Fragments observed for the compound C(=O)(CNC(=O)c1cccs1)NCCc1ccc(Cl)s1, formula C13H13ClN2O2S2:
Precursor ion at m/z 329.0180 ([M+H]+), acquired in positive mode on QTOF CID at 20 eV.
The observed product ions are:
small:
311.009
large:
168.012 162.015 144.988 140.017 110.991
